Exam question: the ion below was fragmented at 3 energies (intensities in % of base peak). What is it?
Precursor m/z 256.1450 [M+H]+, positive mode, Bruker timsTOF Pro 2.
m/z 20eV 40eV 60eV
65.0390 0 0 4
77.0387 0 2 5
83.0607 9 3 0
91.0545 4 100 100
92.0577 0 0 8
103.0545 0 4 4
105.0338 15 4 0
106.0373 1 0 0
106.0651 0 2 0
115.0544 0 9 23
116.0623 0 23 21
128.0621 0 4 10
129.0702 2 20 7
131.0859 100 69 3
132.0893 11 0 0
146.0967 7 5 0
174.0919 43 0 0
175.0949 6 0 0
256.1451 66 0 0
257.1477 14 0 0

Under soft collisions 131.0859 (C10H11+) leads; under hard collisions 91.0545 (C7H7+) leads.
{"fragments": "131.0859 C10H11+; 129.0702 C10H9+; 116.0623 C9H8+; 115.0544 C9H7+; 91.0545 C7H7+", "formula": "C15H17N3O", "smiles": "c1ccc(C2CCCN2c2nc(C3CC3)no2)cc1"}
